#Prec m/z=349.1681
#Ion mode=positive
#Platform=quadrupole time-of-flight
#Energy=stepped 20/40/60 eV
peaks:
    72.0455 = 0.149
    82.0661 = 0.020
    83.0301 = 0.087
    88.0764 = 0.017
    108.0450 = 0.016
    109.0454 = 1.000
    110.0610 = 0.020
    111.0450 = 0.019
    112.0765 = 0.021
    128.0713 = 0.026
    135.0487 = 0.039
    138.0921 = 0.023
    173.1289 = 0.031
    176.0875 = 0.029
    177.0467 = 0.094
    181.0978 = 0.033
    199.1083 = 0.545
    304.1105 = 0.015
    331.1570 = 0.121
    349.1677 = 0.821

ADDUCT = [M+H]+
NEUTRAL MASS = 348.1598
PRECURSOR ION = C17H22FN4O3+
FRAGMENTS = 331.1570 C17H20FN4O2+; 177.0467 C9H6FN2O+; 173.1289 C8H17N2O2+; 109.0454 C7H6F+; 72.0455 C3H6NO+
FORMULA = C17H21FN4O3
SMILES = CN(C)C(=O)CC1CN(c2nc(Cc3ccc(F)cc3)no2)CC1O
